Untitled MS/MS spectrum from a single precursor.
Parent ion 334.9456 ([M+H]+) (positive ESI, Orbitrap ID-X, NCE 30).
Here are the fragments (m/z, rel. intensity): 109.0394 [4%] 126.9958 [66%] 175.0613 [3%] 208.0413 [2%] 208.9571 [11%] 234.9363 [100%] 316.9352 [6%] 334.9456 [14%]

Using [M+H]+, the arithmetic 334.9456 - 1.0073 gives 333.9383 Da for M.
Allowing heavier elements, C8H7IN4OS fits at -0.6 ppm (RDBE 7).
Breaking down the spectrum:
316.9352 C8H6IN4S+, loss of water (H2O)
234.9363 C5H4IN2O+, loss of C3H4N2S
208.9571 C4H6IN2+, loss of C4H2N2OS
126.9958 C4H3N2OS+, loss of C4H5IN2
109.0394 C5H5N2O+, loss of C3H3IN2S
Give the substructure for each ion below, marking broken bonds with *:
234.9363 *C(=O)c1c(I)cnn1C
208.9571 *c1c(I)cnn1C
126.9958 *C(=O)Nc1nccs1
109.0394 *C(=O)c1c(*)cnn1C
Assigned: 4-iodo-1-methyl-N-(1,3-thiazol-2-yl)-1H-pyrazole-5-carboxamide / C8H7IN4OS / c1csc(NC(=O)c2c(I)cnn2C)n1
